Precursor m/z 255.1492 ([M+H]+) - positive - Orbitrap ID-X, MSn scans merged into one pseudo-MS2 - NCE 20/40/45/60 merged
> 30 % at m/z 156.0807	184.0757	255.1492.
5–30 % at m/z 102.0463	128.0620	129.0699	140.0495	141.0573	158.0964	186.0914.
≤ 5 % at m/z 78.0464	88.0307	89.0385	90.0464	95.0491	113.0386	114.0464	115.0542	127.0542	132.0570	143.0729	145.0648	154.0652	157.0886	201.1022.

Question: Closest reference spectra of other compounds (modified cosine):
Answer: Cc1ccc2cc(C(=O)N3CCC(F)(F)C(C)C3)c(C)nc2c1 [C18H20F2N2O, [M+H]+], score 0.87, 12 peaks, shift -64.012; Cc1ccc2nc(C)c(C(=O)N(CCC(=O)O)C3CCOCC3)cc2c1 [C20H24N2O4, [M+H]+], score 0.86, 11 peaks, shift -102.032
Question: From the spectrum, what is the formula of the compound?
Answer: C16H18N2O
Question: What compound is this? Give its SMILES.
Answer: Cc1ccc2nc(C)c(C(=O)NCC3CC3)cc2c1
